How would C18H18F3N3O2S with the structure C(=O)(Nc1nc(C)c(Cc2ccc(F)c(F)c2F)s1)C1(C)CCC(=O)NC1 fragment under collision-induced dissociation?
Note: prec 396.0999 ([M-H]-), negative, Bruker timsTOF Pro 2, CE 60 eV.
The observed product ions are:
mz <- c(180.0774, 168.9928, 111.0051, 131.0116, 126.0565, 109.0403, 193.9879, 237.0296, 125.0188, 84.0454, 263.0090, 171.0085, 90.9987, 70.0292, 210.0190)
intensity <- c(100, 33, 32, 27, 19, 17, 16, 14, 9, 6, 6, 5, 4, 3, 2)
annotation <- c(NA, NA, "C6HF2-", "C6H2F3-", "C6H8NO2-", "C5H5N2O-", NA, "C11H7F2N2S-", NA, "C4H6NO-", "C12H5F2N2OS-", NA, "C6F-", "C3H4NO-", "C10H6F2NS-")
CCS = 197.1
